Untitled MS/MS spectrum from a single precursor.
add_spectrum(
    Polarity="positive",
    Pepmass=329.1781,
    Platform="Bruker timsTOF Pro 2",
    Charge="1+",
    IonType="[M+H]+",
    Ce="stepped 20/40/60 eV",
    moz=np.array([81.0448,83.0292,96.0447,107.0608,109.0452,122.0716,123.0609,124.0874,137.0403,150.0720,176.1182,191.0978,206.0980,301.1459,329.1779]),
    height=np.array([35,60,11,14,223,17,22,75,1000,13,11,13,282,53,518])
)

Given [M+H]+, one obtains M = 329.1781 - 1.0073 = 328.1708 Da.
formula_candidates=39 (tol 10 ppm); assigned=C18H21FN4O; error=+2.7 ppm; rdbe=10
Fragment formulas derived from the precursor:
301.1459 C16H18FN4O+, loss of ethylene (C2H4)
206.0980 C12H13FNO+, loss of C6H9N3
137.0403 C8H6FO+, loss of C10H16N4
124.0874 C6H10N3+, loss of C12H12FNO
109.0452 C7H6F+, loss of C11H16N4O; fluorobenzyl
81.0448 C4H5N2+, loss of C14H17FN2O
Which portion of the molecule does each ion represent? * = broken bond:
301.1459 *C(CN(*)C(=O)c1ccc(C)cc1F)N(C)Cc1ncccn1
206.0980 *C1CCN(C(=O)c2ccc(C)cc2F)C1
137.0403 *C(=O)c1ccc(C)cc1F
124.0874 *N(C)Cc1ncccn1
Answer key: 1-(2-fluoro-4-methylbenzoyl)-N-methyl-N-[(pyrimidin-2-yl)methyl]pyrrolidin-3-amine (C18H21FN4O); SMILES Cc1ccc(C(=O)N2CCC(N(C)Cc3ncccn3)C2)c(F)c1
